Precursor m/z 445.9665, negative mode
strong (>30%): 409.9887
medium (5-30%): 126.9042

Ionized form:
[M+Cl]-
Deduce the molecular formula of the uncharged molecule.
C16H14INO4
Annotate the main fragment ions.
409.9887 C16H13INO4-
Annotated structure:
O=C(COc1ccc(I)cc1)NCc1ccc(C(=O)O)cc1
Instrument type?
Orbitrap ID-X
Collision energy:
NCE 20%
